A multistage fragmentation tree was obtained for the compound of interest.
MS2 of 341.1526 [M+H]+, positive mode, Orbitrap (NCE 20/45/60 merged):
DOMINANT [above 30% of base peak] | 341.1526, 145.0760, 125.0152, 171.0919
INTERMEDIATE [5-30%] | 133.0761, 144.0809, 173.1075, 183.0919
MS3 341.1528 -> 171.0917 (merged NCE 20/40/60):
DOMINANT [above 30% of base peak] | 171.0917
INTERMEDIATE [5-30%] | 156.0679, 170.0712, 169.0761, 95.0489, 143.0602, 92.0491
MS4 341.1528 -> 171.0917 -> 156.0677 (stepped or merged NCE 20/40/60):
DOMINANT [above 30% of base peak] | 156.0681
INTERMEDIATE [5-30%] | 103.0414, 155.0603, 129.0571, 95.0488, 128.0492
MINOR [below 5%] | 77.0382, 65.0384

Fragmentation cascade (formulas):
C19H22ClN4+ -(C8H11ClN2)-> C11H11N2+ -(CH3)-> C10H8N2+
Formula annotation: C19H21ClN4. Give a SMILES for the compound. Clc1cccc(CN=C2Nc3ccccc3NC23CCNCC3)c1. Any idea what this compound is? Liproxstatin-1.
